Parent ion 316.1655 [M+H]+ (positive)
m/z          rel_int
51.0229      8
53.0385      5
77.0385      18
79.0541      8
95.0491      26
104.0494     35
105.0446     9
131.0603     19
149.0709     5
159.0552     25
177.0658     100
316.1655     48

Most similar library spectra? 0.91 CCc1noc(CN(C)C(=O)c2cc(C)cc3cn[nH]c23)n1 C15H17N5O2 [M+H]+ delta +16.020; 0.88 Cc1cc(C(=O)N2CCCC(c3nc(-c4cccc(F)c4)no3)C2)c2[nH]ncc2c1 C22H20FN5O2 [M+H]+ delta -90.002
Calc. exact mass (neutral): 315.1583
Formula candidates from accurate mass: C17H21N3O3 (-0.2 ppm), C11H22N7O2P (+3.1 ppm), C11H27Cl2N5O (-3.3 ppm), C10H18FN9O2 (+4.7 ppm); 16 CHNOPSFCl formulas within 5 ppm
Which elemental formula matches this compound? C17H21N3O3
Annotation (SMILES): C1CN(C(=O)c2cn3cc(C)ccc3n2)CCC1C(=O)OCC
Which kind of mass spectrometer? Orbitrap ID-X, MSn scans merged into one pseudo-MS2
Which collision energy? NCE 20/40/45/60 merged
